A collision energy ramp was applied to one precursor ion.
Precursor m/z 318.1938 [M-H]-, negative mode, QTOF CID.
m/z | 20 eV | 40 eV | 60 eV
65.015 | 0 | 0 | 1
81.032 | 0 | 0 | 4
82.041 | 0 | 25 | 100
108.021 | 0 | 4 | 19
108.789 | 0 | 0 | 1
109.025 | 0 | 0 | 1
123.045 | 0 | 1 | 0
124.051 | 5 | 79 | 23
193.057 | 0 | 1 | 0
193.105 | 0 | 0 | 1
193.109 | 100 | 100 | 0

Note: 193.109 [C9H13N4O-] is the top peak at low CE, replaced by 82.041 [C3H4N3-] once the energy is high.
{"fragments": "193.109 C9H13N4O-; 124.051 C5H6N3O-; 108.021 C4H2N3O-; 82.041 C3H4N3-", "formula": "C16H25N5O2", "name": "3-(3-acetamido-1H-pyrazol-1-yl)-N-(2-methylcyclopentyl)pyrrolidine-1-carboxamide", "smiles": "C1(n2ccc(NC(C)=O)n2)CCN(C(=O)NC2CCCC2C)C1"}
